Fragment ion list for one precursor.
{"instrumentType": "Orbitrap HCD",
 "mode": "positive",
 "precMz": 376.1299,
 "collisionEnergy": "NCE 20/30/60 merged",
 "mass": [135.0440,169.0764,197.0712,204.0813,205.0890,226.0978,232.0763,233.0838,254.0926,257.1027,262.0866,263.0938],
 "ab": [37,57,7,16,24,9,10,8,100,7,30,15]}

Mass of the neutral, [M+H]+ basis: 376.1299 - 1.0073 = 375.1226 Da
Searched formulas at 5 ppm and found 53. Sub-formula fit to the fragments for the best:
C21H17N3O4 +1.9 ppm, 98%
C11H18FN9O3S -3.0 ppm, 98%
C11H15F2N9O4 +3.0 ppm, 98%
Coverage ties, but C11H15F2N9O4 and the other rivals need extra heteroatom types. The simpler C21H17N3O4 is right (+1.9 ppm; RDBE 15).
Which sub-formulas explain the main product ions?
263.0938 C17H13NO2+, loss of C4H5N2O2
262.0866 C17H12NO2+, loss of C4H6N2O2
254.0926 C14H12N3O2+, loss of C7H6O2
205.0890 C15H11N+, loss of C6H7N2O4
204.0813 C15H10N+, loss of C6H8N2O4
169.0764 C11H9N2+, loss of C10H9NO4
135.0440 C8H7O2+, loss of C13H11N3O2
Here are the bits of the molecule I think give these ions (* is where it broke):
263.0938 *Cc1c(C(*)c2ccc3c(c2)OCO3)[nH]c2ccccc12
262.0866 *Cc1c(C(*)c2ccc3c(c2)OCO3)[nH]c2ccccc12
254.0926 *C1c2[nH]c3ccccc3c2CC2C(=O)NCC(=O)N21
135.0440 *C(*)c1ccc2c(c1)OCO2
The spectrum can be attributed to Nortadalafil, C21H17N3O4, O=C1NCC(=O)N2C1Cc1c([nH]c3ccccc13)C2c1ccc2c(c1)OCO2.
Assigned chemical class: Indoles and derivatives / Pyridoindoles
